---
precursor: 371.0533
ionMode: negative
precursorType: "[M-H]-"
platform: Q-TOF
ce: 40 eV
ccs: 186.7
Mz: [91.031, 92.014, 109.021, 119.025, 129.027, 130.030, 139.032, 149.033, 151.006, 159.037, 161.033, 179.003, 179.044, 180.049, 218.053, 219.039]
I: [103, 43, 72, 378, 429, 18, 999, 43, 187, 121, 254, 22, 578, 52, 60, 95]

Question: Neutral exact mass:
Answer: 372.0601
Question: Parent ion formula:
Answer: C15H11ClF3N4O2-
Question: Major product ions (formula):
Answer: 179.044 C6H6F3N2O-, 161.033 C6H4F3N2-, 159.037 C6H5F2N2O-, 139.032 C6H4FN2O-, 129.027 C5H3F2N2-
Question: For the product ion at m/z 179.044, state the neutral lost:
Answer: C9H5ClN2O
Question: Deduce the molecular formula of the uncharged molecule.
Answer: C15H12ClF3N4O2
Question: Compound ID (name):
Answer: 2-(1-{[5-(3-chlorophenyl)-1,3,4-oxadiazol-2-yl]methyl}-3-(trifluoromethyl)-1H-pyrazol-4-yl)ethan-1-ol
Question: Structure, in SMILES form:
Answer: OCCc1cn(Cc2nnc(-c3cccc(Cl)c3)o2)nc1C(F)(F)F
